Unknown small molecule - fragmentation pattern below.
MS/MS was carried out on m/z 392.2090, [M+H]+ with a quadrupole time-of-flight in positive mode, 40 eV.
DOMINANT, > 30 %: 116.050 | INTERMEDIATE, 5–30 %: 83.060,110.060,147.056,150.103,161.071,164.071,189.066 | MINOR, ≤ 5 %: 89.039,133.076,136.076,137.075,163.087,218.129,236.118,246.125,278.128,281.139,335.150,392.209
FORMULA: C22H25N5O2
NAME: N-[(3-cyanophenyl)methyl]-1-cyclopropyl-N-methyl-2-(1-methyl-1H-pyrazol-5-yl)-6-oxopiperidine-3-carboxamide
SMILES: CN(Cc1cccc(C#N)c1)C(=O)C1CCC(=O)N(C2CC2)C1c1ccnn1C
